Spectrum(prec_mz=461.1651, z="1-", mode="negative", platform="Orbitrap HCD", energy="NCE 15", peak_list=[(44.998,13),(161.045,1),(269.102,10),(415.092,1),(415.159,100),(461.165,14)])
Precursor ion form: [M+HCOO]-
Monoisotopic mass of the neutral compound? 416.1682
What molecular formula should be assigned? C19H28O10
Key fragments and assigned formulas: 415.159 C19H27O10-; 269.102 C13H17O6-; 44.998 CHO2-
Which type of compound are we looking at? Organooxygen compounds / Carbohydrates and carbohydrate conjugates
Top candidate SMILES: C1(O)C(C)OC(OCC2OC(OCc3ccccc3)C(O)C(O)C2O)C(O)C1O
Give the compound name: hydrangeifolin I
